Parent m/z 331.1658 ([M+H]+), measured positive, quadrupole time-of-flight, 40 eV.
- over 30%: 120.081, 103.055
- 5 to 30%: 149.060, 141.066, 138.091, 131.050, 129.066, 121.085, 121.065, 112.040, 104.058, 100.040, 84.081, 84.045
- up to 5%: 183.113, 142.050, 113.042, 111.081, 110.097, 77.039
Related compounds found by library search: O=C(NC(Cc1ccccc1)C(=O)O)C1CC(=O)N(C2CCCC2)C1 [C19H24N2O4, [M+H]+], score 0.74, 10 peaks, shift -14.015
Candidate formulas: C18H22N2O4 (+1.7 ppm), C11H19F5N6 (-1.9 ppm), C14H29F2O2PS (-2.6 ppm), C18H22F4O (-6.5 ppm), C14H28ClFO5 (-7.3 ppm); 48 CHNOPSFCl formulas within 10 ppm
Proposed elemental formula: C18H22N2O4
Label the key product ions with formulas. 121.065 C8H9O+, 120.081 C8H10N+, 112.040 C5H6NO2+, 103.055 C8H7+, 84.081 C5H10N+
Give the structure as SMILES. CC(NC(=O)C1CC(=O)N(CC2CC2)C1)(C(=O)O)c1ccccc1
